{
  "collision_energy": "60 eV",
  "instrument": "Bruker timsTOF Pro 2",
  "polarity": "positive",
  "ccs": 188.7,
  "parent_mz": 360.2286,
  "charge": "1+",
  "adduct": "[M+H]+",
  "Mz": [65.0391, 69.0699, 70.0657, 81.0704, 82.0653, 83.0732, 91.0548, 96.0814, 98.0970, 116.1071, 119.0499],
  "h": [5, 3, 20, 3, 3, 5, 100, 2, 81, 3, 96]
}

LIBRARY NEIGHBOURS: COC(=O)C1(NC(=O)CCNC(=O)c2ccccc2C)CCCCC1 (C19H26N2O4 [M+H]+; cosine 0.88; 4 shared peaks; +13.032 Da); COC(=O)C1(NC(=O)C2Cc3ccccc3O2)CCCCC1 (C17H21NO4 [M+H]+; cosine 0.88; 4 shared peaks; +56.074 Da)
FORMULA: C20H29N3O3
PRECURSOR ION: C20H30N3O3+
GROUPS: amide; alcohol; urea; benzene ring; piperidine
SMILES: CC1(O)CCCN(C(=O)NC2CCN(C(=O)c3ccc(C)cc3)CC2)C1
NAME: 3-hydroxy-3-methyl-N-[1-(4-methylbenzoyl)piperidin-4-yl]piperidine-1-carboxamide
